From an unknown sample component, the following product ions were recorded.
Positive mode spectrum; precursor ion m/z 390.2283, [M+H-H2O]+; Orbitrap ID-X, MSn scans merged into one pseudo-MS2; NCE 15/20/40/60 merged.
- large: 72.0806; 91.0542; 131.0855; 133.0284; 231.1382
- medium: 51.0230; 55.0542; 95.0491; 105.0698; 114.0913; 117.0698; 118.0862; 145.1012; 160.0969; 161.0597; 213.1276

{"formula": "C22H33NO6", "class": "Naphthofurans", "np_class": "Terpenoids > Sesquiterpenoids", "groups": "ester; lactone; amide; alcohol", "smiles": "CC(=O)NC(C(=O)OC1CCC(C)(C)C2CC=C3C(=O)OCC3(O)C12C)C(C)C", "name": "Berkedrimane B", "reported_from": "Penicillium solitum"}
